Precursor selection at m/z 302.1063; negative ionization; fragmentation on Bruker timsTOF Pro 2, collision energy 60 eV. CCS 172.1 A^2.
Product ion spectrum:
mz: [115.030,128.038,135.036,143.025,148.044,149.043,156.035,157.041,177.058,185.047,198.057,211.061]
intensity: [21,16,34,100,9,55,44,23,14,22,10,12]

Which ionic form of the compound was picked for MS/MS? [M-H]-
Which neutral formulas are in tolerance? C14H14FN5O2 (+1.4 ppm), C9H17F4N5S (-1.7 ppm), C11H20F3NO3S (+6.5 ppm); 36 CHNOPSFCl formulas within 10 ppm
What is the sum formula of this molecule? C14H14FN5O2
Assign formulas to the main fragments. 211.061 C11H7N4O-; 198.057 C12H8NO2-; 185.047 C9H5N4O-; 177.058 C8H6FN4-; 148.044 C8H5FN2-; 143.025 C8H3N2O-; 135.036 C7H4FN2-
Give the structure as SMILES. O=C1CCCC(C(=O)Nc2ccc(-c3nc[nH]n3)cc2F)N1
